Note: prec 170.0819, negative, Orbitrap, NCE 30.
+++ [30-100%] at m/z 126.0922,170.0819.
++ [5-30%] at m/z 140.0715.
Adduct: [M-H]-
Candidate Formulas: C8H13NO3 (-2.1 ppm)
Formula: C8H13NO3
Groups: carboxylic acid; lactam
Smiles: C1(C(=O)O)CC(=O)N(C(C)C)C1
